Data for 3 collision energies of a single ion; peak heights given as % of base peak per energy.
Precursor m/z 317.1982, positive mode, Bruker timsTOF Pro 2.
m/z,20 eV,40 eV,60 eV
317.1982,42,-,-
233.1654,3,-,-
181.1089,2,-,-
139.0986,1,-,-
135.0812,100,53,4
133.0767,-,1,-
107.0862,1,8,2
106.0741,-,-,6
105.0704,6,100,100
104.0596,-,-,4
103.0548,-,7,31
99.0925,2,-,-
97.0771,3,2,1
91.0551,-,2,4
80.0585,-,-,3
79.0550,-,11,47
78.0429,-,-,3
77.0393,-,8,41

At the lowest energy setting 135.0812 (C9H11O+) is the base peak; at the highest, 105.0704 (C8H9+) is.
What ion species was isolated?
[M+H]+
Main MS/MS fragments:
135.0812 C9H11O+; 105.0704 C8H9+; 103.0548 C8H7+; 79.0550 C6H7+; 77.0393 C6H5+
Which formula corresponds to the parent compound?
C17H24N4O2
Structure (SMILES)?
COc1ccc(C)cc1CN1CCN(Cc2noc(C)n2)CC1
